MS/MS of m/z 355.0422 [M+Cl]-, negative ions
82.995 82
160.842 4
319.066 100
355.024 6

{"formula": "C17H12N4OS", "precursor_ion": "C17H12ClN4OS-", "fragments": "319.066 C17H11N4OS-; 82.995 C4H3S-", "smiles": "O=C(Nc1ccc2nn(-c3ccccc3)nc2c1)c1cccs1", "name": "N-(2-phenyl-2H-benzotriazol-5-yl)thiophene-2-carboxamide", "instrument": "Orbitrap ID-X", "collision_energy": "merged NCE 15/20/60"}
